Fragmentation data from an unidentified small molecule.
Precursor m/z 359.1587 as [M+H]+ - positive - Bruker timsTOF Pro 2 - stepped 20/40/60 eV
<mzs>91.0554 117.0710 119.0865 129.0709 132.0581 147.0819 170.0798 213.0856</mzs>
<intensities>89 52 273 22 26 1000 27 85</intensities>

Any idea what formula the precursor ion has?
C17H22F3N2O3+
From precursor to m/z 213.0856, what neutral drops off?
C10H10O
Formula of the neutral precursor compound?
C17H21F3N2O3
What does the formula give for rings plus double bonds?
7
Functional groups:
urea, benzene ring, morpholine, trifluoromethyl
Which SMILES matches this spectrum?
Cc1cccc2c1OCCC2NC(=O)N1CCOC(C(F)(F)F)C1C
Identity:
3-methyl-N-[(4R)-8-methyl-3,4-dihydro-2H-1-benzopyran-4-yl]-2-(trifluoromethyl)morpholine-4-carboxamide
